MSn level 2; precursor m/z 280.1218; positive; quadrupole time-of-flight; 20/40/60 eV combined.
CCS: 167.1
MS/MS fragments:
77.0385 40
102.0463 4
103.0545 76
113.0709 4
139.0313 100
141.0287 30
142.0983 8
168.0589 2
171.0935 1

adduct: [M+H]+
formula: C14H18ClN3O
smiles: CCCc1noc(CNC(C)c2ccccc2Cl)n1
name: [1-(2-chlorophenyl)ethyl][(3-propyl-1,2,4-oxadiazol-5-yl)methyl]amine
